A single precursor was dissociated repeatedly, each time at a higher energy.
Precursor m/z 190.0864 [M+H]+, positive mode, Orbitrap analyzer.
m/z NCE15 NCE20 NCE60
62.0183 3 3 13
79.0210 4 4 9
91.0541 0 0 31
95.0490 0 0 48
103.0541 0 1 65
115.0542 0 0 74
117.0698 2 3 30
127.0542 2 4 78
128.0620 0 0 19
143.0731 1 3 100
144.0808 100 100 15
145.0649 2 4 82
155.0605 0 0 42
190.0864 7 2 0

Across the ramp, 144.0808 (C10H10N+) is the base peak at the low end and 143.0731 (C10H9N+) at the high end.
FRAGMENTS	145.0649 C10H9O+, 144.0808 C10H10N+, 143.0731 C10H9N+, 128.0620 C10H8+, 127.0542 C10H7+, 117.0698 C9H9+, 115.0542 C9H7+, 103.0541 C8H7+
FORMULA	C11H11NO2
SMILES	C#Cc1ccc(CC(N)C(=O)O)cc1
